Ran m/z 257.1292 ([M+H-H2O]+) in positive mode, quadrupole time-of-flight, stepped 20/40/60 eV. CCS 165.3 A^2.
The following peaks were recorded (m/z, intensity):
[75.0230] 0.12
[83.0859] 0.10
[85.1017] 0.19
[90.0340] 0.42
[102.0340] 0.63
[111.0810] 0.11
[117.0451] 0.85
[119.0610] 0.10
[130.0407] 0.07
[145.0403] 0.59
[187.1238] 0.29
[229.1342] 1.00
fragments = 229.1342 C14H17N2O+; 117.0451 C7H5N2+; 102.0340 C7H4N+
neutral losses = CO (carbon monoxide) to 229.1342
formula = C15H18N2O3
smiles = CCC(CC)(CC(=O)Nc1cccc(C#N)c1)C(=O)O
name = 3-[(3-cyanophenyl)carbamoyl]-2,2-diethylpropanoic acid
